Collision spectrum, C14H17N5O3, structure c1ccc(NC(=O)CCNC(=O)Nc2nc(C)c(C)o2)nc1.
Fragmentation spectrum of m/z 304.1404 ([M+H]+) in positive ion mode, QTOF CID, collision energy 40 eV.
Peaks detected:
strong (>30%): 95.061 [C5H7N2+] 113.071 [C5H9N2O+] 131.061 [C8H7N2+] 139.050 [C6H7N2O2+] 149.071 [C8H9N2O+]
medium (5-30%): 69.993 78.034 [C5H4N+] 96.045 [C5H6NO+] 121.039 [C6H5N2O+] 174.066 [C9H8N3O+] 192.077 [C9H10N3O2+]
weak (<5%): 107.061 [C6H7N2+]
